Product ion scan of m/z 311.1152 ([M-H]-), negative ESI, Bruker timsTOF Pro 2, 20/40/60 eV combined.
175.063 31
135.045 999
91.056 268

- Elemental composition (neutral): C16H16N4O3
- Precursor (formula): C16H15N4O3-
- Give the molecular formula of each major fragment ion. 175.063 C8H7N4O-; 135.045 C8H7O2-; 91.056 C7H7-
- Rings/DBs: 11
- Present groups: ester; benzene ring; pyrimidine
- Structure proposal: n1cnc2[nH]c(C)c(CCOC(=O)c3ccccc3C)c(=O)n12
